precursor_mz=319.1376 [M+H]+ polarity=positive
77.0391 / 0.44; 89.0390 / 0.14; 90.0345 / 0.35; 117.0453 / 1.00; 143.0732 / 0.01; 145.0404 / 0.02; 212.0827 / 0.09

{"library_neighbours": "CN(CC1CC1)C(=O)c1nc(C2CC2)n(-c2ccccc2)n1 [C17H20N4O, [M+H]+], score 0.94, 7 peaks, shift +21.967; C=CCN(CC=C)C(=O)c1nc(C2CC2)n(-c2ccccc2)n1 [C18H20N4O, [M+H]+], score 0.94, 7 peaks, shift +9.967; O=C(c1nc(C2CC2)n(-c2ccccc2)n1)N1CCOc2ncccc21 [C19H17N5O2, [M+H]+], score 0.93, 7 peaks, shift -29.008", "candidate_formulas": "C16H16F2N4O (+3.5 ppm), C10H18F4N4O3 (-3.7 ppm), C11H25ClFN2O3P (+8.8 ppm); 46 CHNOPSFCl formulas within 10 ppm", "formula": "C16H16F2N4O", "diagnostic_ions": "77.0391 = phenyl", "smiles": "O=C(NC1(C(F)F)CC1)c1nc(C2CC2)n(-c2ccccc2)n1", "name": "5-cyclopropyl-N-[1-(difluoromethyl)cyclopropyl]-1-phenyl-1H-1,2,4-triazole-3-carboxamide", "instrument": "Bruker timsTOF Pro 2", "collision_energy": "60 eV", "ccs": "179.5"}
